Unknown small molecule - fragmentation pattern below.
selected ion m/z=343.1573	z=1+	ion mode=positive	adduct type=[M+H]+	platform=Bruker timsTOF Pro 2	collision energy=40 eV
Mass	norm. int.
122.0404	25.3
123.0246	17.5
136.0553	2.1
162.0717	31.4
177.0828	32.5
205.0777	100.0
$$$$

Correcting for [M+H]+, the parent compound comes out at 343.1573 - 1.0073 = 342.1500 Da.
55 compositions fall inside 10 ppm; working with C18H19FN4O2 (+2.4 ppm; RDBE 11).
Consistent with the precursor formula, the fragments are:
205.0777 C11H10FN2O+, loss of C7H10N2O
177.0828 C10H10FN2+, loss of C8H10N2O2
Conclusion: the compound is CCC(C)(C#N)C(=O)N1CC(C)(c2nnc(-c3ccccc3F)o2)C1, formula C18H19FN4O2.
